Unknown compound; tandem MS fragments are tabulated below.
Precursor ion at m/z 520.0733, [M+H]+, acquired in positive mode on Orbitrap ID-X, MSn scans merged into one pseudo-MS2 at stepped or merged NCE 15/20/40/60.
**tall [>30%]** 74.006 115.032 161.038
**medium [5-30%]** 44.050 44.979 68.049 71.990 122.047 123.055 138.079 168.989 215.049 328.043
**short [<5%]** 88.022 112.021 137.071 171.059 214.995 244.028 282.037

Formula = C16H21N7O7S3
Smiles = COC1(NC(=O)CSCC(N)C(=O)O)C(=O)N2C(C(=O)O)=C(CSc3nnnn3C)CSC21
Name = Cefminox
